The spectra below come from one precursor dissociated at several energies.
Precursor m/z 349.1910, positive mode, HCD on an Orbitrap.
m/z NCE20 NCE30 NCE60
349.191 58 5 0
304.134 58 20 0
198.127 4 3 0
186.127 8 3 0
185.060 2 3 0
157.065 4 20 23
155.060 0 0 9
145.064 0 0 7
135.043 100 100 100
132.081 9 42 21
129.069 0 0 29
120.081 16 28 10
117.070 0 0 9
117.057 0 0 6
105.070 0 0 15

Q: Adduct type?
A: [M+H]+
Q: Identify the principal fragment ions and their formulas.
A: 304.134 C20H18NO2+; 135.043 C8H7O2+; 132.081 C9H10N+; 120.081 C8H10N+
Q: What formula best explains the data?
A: C22H24N2O2
Q: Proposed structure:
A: CCCn1cc2c3c(cccc31)CN(C(=O)c1ccc(OC)cc1)CC2
